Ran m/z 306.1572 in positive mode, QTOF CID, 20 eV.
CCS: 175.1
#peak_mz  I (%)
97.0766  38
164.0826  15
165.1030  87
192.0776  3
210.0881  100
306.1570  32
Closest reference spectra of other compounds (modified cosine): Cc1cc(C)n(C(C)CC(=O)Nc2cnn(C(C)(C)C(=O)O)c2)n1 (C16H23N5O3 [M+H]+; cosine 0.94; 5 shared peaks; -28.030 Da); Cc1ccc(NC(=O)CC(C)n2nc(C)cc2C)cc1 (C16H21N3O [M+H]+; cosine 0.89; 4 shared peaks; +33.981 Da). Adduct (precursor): [M+H]+. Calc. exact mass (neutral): 305.1488. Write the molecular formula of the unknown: C14H19N5O3. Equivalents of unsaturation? 8. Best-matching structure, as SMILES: Cc1cc(C)n(C(C)CC(=O)Nc2cnn(CC(=O)O)c2)n1.
